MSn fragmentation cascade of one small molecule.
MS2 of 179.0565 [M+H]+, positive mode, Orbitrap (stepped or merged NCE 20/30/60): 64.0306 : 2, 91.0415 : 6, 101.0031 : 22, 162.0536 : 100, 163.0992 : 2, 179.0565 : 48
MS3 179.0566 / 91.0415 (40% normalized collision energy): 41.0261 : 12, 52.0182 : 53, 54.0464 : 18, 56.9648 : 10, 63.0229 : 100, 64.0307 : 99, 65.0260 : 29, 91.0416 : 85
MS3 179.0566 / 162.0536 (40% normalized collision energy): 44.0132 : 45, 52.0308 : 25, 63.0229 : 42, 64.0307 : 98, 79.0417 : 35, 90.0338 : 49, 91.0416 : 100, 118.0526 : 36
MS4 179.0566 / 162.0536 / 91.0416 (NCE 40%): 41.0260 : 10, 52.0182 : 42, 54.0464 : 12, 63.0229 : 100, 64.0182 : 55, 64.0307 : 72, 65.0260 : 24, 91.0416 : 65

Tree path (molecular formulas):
C7H7N4O2+, minus HO gives C7H6N4O+
FORMULA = C7H6N4O2
SMILES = Nc1n[n+]([O-])c2ccccc2[n+]1[O-]
NAME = Tirapazamine
